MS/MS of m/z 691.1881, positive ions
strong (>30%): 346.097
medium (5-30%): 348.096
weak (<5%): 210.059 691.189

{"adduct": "[2M+H]+", "formula": "C15H15N5O3S", "instrument": "Bruker timsTOF Pro 2", "collision_energy": "20 eV", "ccs": "257.3"}
